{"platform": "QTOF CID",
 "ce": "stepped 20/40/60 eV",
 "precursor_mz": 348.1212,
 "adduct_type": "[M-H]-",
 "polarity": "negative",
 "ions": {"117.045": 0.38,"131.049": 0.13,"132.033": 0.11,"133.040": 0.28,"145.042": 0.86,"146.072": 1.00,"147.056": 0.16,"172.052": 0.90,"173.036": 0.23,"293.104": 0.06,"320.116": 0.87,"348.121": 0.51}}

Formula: C17H15N7O2
Smiles: Cc1ccc(NC(=O)Cn2c(=O)[nH]c3ccccc32)cc1-n1cnnn1
Name: N-[4-methyl-3-(1H-1,2,3,4-tetrazol-1-yl)phenyl]-2-(2-oxo-2,3-dihydro-1H-1,3-benzodiazol-1-yl)acetamide
